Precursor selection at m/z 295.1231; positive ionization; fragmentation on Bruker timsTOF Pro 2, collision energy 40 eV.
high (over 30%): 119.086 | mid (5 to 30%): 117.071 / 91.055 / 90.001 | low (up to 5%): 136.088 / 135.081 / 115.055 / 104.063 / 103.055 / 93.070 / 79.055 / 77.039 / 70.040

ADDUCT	[M+H]+
FRAGMENTS	119.086 C9H11+, 117.071 C9H9+, 104.063 C8H8+, 103.055 C8H7+, 90.001 C2H4NOS+, 70.040 C2H4N3+
FORMULA	C13H18N4O2S
SMILES	Cc1cc(C)c(S(=O)(=O)NCCn2cncn2)c(C)c1
